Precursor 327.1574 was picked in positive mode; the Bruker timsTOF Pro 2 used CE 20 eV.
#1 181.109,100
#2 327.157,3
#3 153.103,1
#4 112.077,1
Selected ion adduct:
[M+H]+
Formulas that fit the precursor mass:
C16H18N6O2 (+3.1 ppm), C13H22ClF3N4 (+5.0 ppm), C14H28Cl2N2O2 (-8.2 ppm); 47 CHNOPSFCl formulas within 10 ppm
Proposed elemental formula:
C16H18N6O2
What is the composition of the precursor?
C16H19N6O2+
Assign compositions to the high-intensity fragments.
181.109 C8H13N4O+
Identify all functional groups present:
alcohol; tertiary amine; benzene ring; pyrrolidine
2D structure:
OC1(Cn2ccnn2)CCN(Cc2nc(-c3ccccc3)no2)C1
